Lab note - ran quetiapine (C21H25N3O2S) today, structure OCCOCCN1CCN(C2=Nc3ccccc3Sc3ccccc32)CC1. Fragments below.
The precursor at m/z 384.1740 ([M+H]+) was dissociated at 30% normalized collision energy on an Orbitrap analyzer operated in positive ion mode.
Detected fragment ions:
158.1174 12 C8H16NO2+
221.1074 5 C15H13N2+
253.0790 100 C15H13N2S+
279.0950 14 C17H15N2S+
384.1730 6 C21H26N3O2S+
